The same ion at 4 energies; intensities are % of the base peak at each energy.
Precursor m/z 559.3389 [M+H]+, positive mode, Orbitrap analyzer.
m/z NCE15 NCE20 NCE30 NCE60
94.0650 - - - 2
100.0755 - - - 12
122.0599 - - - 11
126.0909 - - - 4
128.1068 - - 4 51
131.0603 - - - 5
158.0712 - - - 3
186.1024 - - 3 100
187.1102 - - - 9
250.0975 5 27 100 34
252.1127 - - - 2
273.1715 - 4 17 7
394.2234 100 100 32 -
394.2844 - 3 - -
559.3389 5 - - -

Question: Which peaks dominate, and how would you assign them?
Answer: 394.2234 C22H28N5O2+, 273.1715 C15H21N4O+, 250.0975 C15H12N3O+, 128.1068 C7H14NO+, 122.0599 C7H8NO+, 100.0755 C5H10NO+
Question: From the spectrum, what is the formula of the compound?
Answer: C32H42N6O3
Question: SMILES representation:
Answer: Cc1ccc(CCCO)c(NCc2ccc3nc(NCCCN4CCOCC4)n(Cc4nc(C)ccc4O)c3c2)c1
